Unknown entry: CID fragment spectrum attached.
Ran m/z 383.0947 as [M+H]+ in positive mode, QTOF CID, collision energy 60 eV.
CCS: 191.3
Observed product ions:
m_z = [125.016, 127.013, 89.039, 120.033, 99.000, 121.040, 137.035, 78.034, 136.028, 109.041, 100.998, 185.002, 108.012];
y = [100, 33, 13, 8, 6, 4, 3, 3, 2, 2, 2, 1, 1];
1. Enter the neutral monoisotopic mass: 382.0866
2. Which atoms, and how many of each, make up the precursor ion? C16H20ClN4O3S+
3. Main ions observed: 125.016 C5H5N2S+; 121.040 C6H5N2O+; 89.039 C7H5+
4. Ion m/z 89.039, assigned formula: C7H5+
5. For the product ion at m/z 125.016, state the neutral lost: C11H15ClN2O3
6. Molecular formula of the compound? C16H19ClN4O3S
7. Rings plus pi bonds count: 9
8. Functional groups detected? sulfonamide; urea; benzene ring; pyridine; aryl chloride
9. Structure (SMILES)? c1ccc(CN(C)C(=O)Nc2ccc(S(=O)(=O)N(C)C)cn2)cc1Cl
